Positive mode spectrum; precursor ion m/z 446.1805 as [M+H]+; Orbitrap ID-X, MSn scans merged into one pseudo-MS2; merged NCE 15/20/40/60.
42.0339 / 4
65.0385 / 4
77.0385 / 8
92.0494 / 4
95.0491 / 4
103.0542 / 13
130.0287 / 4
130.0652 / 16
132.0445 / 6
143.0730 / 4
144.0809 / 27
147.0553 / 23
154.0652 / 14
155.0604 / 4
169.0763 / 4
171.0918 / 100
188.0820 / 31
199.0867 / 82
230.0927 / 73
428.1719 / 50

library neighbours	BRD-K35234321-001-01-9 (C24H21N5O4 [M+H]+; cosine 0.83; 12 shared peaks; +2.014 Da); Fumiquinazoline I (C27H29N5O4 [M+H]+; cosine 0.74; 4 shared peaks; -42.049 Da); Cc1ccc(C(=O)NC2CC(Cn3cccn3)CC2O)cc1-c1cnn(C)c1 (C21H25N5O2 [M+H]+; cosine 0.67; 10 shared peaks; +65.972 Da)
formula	C24H23N5O4
fragments	230.0927 C12H12N3O2+, 199.0867 C12H11N2O+, 171.0918 C11H11N2+
np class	Alkaloids; Anthranilic acid alkaloids; Quinazoline alkaloids
groups	lactam; alcohol; secondary amine; benzene ring; pyrimidine
smiles	CC1NC2N(C1=O)c1ccccc1C2(O)CC1C(=O)NC(C)c2nc3ccccc3c(=O)n21
name	Fumiquinazoline a
